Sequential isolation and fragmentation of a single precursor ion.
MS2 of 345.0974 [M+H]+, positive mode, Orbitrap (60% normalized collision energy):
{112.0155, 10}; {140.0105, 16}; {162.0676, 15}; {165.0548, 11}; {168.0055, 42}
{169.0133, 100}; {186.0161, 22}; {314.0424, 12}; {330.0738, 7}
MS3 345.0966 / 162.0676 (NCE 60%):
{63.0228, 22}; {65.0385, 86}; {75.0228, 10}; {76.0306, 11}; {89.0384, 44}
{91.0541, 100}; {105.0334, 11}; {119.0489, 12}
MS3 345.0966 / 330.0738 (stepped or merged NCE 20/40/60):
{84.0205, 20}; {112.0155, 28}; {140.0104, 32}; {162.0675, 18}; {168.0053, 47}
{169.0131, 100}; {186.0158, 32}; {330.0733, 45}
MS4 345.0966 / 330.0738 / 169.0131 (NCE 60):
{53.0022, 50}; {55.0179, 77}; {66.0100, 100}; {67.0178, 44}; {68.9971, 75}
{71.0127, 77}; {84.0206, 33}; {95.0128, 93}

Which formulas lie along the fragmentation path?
C18H17O7+, minus CH3 gives C17H14O7+
{"formula": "C18H16O7", "smiles": "COc1ccc(-c2cc(=O)c3c(O)c(OC)c(O)cc3o2)cc1OC", "name": "Eupatilin", "reported_from": "Chrysanthemum indicum, Artemisia argyi, Centaurea cuneifolia, Artemisia ludoviciana, among others"}
